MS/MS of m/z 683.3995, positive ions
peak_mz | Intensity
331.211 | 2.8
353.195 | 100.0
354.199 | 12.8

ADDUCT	[2M+Na]+
NEUTRAL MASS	330.2056
FORMULA	C18H26N4O2
INSTRUMENT	Bruker timsTOF Pro 2
COLLISION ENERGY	stepped 20/40/60 eV
CCS	262.9
